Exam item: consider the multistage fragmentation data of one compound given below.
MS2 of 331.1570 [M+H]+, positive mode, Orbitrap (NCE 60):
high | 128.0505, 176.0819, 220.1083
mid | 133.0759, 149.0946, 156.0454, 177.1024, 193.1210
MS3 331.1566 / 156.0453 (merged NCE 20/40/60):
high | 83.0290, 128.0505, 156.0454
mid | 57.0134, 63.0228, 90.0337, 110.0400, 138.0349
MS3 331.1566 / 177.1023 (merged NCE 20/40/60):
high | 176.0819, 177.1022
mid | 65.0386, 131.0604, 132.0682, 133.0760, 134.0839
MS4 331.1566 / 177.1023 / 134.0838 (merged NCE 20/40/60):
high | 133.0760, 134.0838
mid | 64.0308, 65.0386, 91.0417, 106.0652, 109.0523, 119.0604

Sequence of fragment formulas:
C17H20FN4O2+, minus C7H7FN2O gives C10H13N2O+, minus C2H3O gives C8H10N2+
What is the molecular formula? C17H19FN4O2
Structure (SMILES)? C(=O)(NCc1ccnc(N2CCOCC2)c1)c1ncc(F)cc1C
